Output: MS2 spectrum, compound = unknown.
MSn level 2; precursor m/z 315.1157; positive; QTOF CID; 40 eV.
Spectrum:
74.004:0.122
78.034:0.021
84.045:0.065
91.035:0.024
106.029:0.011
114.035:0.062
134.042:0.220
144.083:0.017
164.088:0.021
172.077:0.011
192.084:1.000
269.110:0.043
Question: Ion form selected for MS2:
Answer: [M+H]+
Question: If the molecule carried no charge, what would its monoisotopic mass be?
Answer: 314.1078
Question: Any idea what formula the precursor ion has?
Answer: C14H17F2N2O4+
Question: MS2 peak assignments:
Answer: 269.110 C13H15F2N2O2+; 192.084 C8H12F2NO2+; 134.042 C5H6F2NO+; 114.035 C5H5FNO+; 84.045 C4H6NO+
Question: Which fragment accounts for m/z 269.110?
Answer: C13H15F2N2O2+
Question: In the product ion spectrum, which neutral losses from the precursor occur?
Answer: CH2O2 (formic acid (or H2O + CO)) to 269.110
Question: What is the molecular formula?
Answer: C14H16F2N2O4
Question: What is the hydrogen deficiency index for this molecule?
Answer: 7
Question: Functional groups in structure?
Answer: carboxylic acid; amide; pyridine; morpholine
Question: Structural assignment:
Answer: CC1CN(C(=O)c2ccc(C(=O)O)nc2)CC(C)(C(F)F)O1
